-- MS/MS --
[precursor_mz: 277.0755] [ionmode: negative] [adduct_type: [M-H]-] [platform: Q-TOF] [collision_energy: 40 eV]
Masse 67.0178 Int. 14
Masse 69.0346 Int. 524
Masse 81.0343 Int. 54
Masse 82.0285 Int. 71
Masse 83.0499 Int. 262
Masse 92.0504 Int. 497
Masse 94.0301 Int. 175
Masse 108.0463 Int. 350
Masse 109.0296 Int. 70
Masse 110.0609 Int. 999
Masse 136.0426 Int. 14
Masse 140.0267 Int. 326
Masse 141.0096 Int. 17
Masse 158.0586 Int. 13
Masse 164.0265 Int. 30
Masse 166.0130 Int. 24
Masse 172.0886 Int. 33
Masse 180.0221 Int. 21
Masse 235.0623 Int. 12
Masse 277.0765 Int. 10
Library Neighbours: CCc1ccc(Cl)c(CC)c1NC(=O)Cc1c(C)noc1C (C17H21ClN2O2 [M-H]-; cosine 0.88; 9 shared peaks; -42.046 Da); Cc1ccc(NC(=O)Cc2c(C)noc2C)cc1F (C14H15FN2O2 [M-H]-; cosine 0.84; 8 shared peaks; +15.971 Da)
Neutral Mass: 278.0822
Candidate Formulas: C9H12F2N4O4 (+0.4 ppm), C14H15ClN2O2 (+2.1 ppm), C6H13F3N4O5 (-3.7 ppm), C9H16Cl2N6 (+5.1 ppm), C12H19FO2S2 (+6.2 ppm); 38 CHNOPSFCl formulas within 10 ppm
Formula: C14H15ClN2O2
Smiles: o1nc(C)c(CC(=O)Nc2ccc(C)c(Cl)c2)c1C
